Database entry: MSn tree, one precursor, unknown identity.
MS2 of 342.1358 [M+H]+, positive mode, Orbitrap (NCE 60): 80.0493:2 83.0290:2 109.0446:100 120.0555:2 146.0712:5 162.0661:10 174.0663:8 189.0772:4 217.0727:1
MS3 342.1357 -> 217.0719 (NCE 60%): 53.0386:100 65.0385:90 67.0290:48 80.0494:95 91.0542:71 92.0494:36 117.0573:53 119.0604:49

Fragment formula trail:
C17H17FN5O2+ -(C7H8FN)-> C10H9N4O2+
1. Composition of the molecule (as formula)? C17H16FN5O2
2. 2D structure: c12cc[nH]n1c(=O)c1c(n2)CCN(C(=O)NCc2ccc(F)cc2)C1
